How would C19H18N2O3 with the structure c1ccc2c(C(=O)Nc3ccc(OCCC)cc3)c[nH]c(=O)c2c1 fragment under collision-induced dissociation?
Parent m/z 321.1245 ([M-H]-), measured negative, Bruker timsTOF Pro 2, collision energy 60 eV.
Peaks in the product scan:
mz <- c(107.038, 116.051, 143.038, 144.046)
intensity <- c(30, 18, 44, 100)
label <- c("C6H5NO-", "C8H6N-", "C9H5NO-", "C9H6NO-")
CCS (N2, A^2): 187.6
